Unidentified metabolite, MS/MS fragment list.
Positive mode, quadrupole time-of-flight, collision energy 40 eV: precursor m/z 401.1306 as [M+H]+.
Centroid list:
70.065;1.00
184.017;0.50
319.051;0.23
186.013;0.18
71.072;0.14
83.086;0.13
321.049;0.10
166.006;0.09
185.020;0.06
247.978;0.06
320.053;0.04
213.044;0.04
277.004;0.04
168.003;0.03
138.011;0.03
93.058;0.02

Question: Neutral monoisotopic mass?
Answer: 400.1224
Question: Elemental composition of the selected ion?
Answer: C18H26ClN2O4S+
Question: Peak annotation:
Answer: 319.051 C12H16ClN2O4S+; 184.017 C8H7ClNO2+; 70.065 C4H8N+
Question: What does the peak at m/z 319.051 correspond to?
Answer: C12H16ClN2O4S+
Question: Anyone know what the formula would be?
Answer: C18H25ClN2O4S
Question: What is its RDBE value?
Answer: 7
Question: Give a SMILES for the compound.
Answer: O=C(COC1CCCCC1)Nc1ccc(Cl)c(S(=O)(=O)N2CCCC2)c1
